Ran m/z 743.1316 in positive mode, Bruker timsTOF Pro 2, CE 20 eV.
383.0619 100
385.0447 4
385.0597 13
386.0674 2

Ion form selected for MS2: [2M+Na]+. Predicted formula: C16H16N4O2S2.
